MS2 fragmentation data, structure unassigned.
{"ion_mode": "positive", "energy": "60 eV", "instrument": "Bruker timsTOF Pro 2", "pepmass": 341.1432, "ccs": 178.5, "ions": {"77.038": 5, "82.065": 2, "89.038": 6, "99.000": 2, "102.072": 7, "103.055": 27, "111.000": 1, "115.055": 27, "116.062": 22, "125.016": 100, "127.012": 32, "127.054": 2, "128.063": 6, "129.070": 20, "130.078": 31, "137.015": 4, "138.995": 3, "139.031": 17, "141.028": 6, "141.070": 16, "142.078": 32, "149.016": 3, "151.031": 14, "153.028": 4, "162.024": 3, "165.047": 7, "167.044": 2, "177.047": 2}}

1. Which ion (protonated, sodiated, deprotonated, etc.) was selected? [M+H]+
2. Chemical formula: C17H22ClFN2O2
3. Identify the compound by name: 4-(2-chlorophenyl)-N-{[(2S,4S)-4-fluoropyrrolidin-2-yl]methyl}oxane-4-carboxamide
4. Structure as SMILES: C(NC(=O)C1(c2ccccc2Cl)CCOCC1)C1CC(F)CN1
